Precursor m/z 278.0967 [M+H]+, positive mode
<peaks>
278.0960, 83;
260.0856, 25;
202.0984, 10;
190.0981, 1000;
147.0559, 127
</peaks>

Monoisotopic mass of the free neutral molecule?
277.0885
Formula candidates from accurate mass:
C11H9F2N7 (+2.4 ppm), C18H12FNO (-3.1 ppm), C13H15N3O2S (+3.3 ppm), C8H16ClN7S (+6.4 ppm), C10H13F2N3O4 (+7.3 ppm); 32 CHNOPSFCl formulas within 10 ppm
What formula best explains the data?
C13H15N3O2S
Note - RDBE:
8
Groups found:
amide, thioether, benzene ring, pyrimidine
Best-matching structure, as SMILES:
CSCC(=O)N(C)Cc1nc2ccccc2c(=O)[nH]1
Instrument:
Bruker timsTOF Pro 2
Energy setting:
20 eV
Collision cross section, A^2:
160.4
